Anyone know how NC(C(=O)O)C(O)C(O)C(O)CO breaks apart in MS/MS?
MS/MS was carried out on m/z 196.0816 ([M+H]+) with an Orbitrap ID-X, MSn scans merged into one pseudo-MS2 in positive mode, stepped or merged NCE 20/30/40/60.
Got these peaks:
60.044	276
72.044	450
74.023	199
114.055	220
132.065	999
150.076	262
196.082	565
